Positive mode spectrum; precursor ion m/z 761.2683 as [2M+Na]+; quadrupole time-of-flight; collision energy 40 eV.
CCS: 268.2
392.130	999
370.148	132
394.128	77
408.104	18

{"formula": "C21H23NO3S", "fragments": "392.130 C21H23NNaO3S+"}
